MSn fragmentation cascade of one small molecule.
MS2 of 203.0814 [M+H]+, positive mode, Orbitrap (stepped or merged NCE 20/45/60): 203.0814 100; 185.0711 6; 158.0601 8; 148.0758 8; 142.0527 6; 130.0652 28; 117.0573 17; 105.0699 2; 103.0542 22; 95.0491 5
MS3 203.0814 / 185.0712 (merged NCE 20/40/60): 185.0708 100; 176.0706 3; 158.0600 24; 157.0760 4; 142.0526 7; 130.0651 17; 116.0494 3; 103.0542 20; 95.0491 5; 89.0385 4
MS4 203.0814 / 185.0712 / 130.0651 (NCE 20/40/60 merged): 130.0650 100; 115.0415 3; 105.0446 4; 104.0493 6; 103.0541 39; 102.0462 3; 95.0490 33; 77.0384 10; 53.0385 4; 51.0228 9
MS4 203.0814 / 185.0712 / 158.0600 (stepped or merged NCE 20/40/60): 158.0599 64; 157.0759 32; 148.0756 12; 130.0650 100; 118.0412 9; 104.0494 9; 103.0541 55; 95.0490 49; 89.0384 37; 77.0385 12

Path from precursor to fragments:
C11H11N2O2+, minus H2O gives C11H9N2O+, minus C2HNO gives C9H8N+
C11H11N2O2+, minus H2O gives C11H9N2O+, minus CHN gives C10H8NO+
Neutral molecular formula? C11H10N2O2. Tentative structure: O=C(O)c1cc(C)ccc1-n1ccnc1.
